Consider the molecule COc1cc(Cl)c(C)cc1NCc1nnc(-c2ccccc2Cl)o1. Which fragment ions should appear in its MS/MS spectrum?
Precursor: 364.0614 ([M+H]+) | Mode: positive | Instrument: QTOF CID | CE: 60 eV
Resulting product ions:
- 77.0387 | 0.03;
- 91.0546 | 0.03;
- 103.0545 | 0.03;
- 106.0656 | 0.11;
- 111.0001 | 0.07;
- 120.0812 | 0.05;
- 121.0889 | 0.08;
- 130.0654 | 0.04;
- 131.0735 | 0.06;
- 138.9949 | 0.30;
- 141.0339 | 0.09;
- 156.0215 | 0.03;
- 168.0217 | 1.00;
- 169.0290 | 0.55;
- 181.0161 | 0.03;
- 184.0525 | 0.05
CCS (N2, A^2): 179.3
